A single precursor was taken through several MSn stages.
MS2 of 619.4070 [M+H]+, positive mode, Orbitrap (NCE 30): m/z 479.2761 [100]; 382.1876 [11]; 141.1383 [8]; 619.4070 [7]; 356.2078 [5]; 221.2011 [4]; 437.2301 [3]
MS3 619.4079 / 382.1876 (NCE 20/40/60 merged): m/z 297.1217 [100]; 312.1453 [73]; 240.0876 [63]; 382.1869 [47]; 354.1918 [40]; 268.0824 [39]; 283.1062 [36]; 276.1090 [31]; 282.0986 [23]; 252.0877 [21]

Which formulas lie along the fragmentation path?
C34H51N8O3+, minus C14H27N3 gives C20H24N5O3+
Formula: C34H50N8O3
Class: Organoheterocyclic compounds > Pteridines and derivatives
Smiles: CCC1C(=O)N(C)c2cnc(Nc3ccc(C(=O)NC4CCC(N5CCN(CC6CC6)CC5)CC4)cc3OC)nc2N1C(C)C
Name: Volasertib
